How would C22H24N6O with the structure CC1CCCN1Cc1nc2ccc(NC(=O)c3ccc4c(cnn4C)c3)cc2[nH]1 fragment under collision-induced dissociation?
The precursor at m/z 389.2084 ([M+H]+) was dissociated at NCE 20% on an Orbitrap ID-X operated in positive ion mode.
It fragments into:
    86.0962,0.12 = C5H12N+
    98.0962,0.16 = C6H12N+
    159.0554,0.22 = C9H7N2O+
    304.1196,1.00 = C17H14N5O+
    389.2089,0.15 = C22H25N6O+
